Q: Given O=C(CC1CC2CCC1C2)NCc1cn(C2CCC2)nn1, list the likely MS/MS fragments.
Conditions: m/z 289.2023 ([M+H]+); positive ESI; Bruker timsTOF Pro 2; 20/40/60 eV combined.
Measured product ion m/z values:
faint (below 5%): 77.039	93.058 [C6H7N+]
moderate (5-30%): 67.055 [C5H7+]	70.066 [C4H8N+]	79.055 [C6H7+]	81.071 [C6H9+]	95.086 [C7H11+]	109.102 [C8H13+]	136.088 [C7H10N3+]
intense (above 30% of base peak): 108.081 [C7H10N+]	153.114 [C7H13N4+]	289.203 [C16H25N4O+]
CCS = 177.0
